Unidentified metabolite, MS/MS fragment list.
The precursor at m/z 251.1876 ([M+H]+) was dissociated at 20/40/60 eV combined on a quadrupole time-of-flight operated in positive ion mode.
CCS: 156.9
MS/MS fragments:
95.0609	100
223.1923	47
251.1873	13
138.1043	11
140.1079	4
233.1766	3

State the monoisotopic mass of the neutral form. 250.1794. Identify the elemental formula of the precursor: C13H23N4O+. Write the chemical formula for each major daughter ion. 233.1766 C13H21N4+; 223.1923 C12H23N4+; 140.1079 C8H14NO+; 138.1043 C7H12N3+; 95.0609 C5H7N2+. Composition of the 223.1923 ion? C12H23N4+. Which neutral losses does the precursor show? H2O (water) to 233.1766; CO (carbon monoxide) to 223.1923. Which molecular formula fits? C13H22N4O. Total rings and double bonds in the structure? 5. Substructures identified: lactam; tertiary amine; piperazine; pyrazole. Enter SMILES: CCCC1(C)C(=O)NCCN1Cc1ccn(C)n1.
